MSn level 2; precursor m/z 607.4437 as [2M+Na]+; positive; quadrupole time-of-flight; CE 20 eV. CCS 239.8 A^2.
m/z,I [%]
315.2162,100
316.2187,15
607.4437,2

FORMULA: C16H28N4O
FRAGMENTS: 315.2162 C16H28N4NaO+
RDBE: 5
